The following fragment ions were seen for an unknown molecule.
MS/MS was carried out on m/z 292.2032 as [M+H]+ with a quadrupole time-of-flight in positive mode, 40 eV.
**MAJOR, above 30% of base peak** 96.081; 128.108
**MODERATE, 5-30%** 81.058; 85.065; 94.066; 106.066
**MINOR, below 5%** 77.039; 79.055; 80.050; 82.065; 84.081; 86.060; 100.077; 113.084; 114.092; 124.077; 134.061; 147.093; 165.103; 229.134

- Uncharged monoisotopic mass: 291.1947
- Calculated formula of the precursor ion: C16H26N3O2+
- Write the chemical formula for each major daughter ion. 128.108 C7H14NO+, 106.066 C7H8N+, 96.081 C6H10N+
- The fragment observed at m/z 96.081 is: C6H10N+
- The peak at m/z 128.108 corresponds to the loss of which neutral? C9H12N2O
- Molecular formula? C16H25N3O2
- Degrees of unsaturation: 6
- Structural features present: amide; methoxy; tertiary amine; pyridine; pyrrolidine
- In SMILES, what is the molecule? CCc1ccnc(C(=O)N(C)CC2CC(OC)CN2C)c1
